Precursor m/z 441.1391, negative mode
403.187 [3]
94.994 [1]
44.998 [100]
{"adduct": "[M+HCOO]-", "formula": "C18H19F3N4O3", "precursor_ion": "C19H20F3N4O5-", "smiles": "CC(=O)NCC1CCN(C(=O)c2ccc(-c3noc(C(F)(F)F)n3)cc2)CC1", "instrument": "Orbitrap ID-X", "collision_energy": "NCE 15/20/60 merged"}
